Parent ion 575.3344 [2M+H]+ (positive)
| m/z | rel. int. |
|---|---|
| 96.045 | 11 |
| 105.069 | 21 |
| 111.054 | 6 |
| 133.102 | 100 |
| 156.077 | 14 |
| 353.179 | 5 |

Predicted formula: C16H21N3O2
Formula, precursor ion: C32H43N6O4+
Proposed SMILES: Cc1cc(CNC(=O)NC(C)c2cc(C)cc(C)c2)on1
MS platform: Bruker timsTOF Pro 2
Collision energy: 60 eV
CCS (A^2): 238.7
